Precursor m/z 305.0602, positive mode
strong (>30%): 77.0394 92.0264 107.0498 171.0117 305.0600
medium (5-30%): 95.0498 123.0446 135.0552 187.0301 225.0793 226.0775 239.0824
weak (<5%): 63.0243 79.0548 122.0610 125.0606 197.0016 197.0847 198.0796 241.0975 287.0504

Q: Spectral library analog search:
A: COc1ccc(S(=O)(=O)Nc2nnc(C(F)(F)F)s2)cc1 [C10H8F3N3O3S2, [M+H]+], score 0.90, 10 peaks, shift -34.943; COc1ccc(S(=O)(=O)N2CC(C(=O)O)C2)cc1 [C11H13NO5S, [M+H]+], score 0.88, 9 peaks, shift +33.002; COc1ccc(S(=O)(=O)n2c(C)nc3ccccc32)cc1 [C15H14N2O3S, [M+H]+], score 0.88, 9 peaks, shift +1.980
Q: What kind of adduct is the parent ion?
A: [M+H]+
Q: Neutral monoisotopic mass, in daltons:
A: 304.0518
Q: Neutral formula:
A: C14H12N2O4S
Q: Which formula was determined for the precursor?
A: C14H13N2O4S+
Q: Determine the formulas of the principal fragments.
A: 171.0117 C7H7O3S+, 135.0552 C7H7N2O+, 107.0498 C7H7O+, 95.0498 C6H7O+, 92.0264 C6H4O+, 79.0548 C6H7+, 77.0394 C6H5+
Q: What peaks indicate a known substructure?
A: 77.0394 = phenyl
Q: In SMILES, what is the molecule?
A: COc1ccc(S(=O)(=O)Nc2noc3ccccc23)cc1
Q: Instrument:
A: Bruker timsTOF Pro 2
Q: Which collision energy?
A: stepped 20/40/60 eV
